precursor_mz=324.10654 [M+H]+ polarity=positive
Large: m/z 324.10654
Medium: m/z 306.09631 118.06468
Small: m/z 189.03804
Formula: C14H12F3N5O
Fragments: 306.09631 C14H11F3N5+, 118.06468 C8H8N+
Neutral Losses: H2O (water) to 306.09631
Smiles: OC(CNc1ccc2nnc(C(F)(F)F)n2n1)c1ccccc1
Instrument: Orbitrap ID-X
Collision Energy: NCE 20
